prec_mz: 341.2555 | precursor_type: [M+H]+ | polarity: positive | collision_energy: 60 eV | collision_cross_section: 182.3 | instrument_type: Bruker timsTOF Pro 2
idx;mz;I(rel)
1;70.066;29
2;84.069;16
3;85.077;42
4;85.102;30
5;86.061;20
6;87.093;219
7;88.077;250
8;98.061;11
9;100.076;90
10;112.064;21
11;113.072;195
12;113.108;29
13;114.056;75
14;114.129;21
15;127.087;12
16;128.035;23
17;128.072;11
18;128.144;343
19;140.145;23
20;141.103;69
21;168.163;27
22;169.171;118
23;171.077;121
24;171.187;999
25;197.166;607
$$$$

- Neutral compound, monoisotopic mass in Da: 340.2474
- What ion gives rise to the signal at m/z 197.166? C11H21N2O+
- Loss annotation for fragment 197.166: C6H12N2O2
- Which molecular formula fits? C17H32N4O3
- Equivalents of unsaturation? 4
- Molecular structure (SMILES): CC(C)(C)CCN1CCN(C(=O)NCC(=O)N2CCOCC2)CC1
